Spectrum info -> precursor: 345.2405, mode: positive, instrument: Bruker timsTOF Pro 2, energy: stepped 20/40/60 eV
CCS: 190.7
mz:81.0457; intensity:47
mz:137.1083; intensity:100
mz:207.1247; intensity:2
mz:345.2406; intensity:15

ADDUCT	[M+H]+
NEUTRAL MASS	344.2325
FORMULA	C18H28N6O
GROUPS	amide, tertiary amine, pyrrolidine, pyrazole
SMILES	Cc1c(C2CN(Cc3cnn(CC(C)C)c3)CC2C(N)=O)cnn1C
